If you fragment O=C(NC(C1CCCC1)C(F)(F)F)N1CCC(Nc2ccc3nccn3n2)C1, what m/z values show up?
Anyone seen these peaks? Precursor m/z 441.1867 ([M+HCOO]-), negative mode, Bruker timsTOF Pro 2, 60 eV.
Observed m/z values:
intense (>30%): 118.041 [C6H4N3-] 133.052 [C6H5N4-] 202.110 [C10H12N5-] | moderate (5-30%): 159.068 [C8H7N4-] 200.094 [C10H10N5-] | faint (<5%): 91.030 [C5H3N2-] 147.067 [C7H7N4-]
